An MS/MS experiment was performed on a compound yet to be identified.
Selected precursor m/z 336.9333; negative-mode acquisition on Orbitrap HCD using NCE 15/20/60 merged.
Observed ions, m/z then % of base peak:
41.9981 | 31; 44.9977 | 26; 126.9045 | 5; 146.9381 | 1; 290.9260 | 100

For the [M+HCOO]- case the neutral comes to 336.9333 - 44.9982 = 291.9351 Da.
Allowing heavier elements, C7H5IN2O3 fits at +2.1 ppm (RDBE 6).
Peak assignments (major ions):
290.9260 C7H4IN2O3-, loss of formic acid from the adduct (CH2O2)
126.9045 I-, loss of C8H6N2O5; iodide
41.9981 CNO-, loss of C7H6INO4; cyanate
So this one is 4-Iodo-3-nitrobenzamide, C7H5IN2O3, with SMILES NC(=O)c1ccc(I)c([N+](=O)[O-])c1.
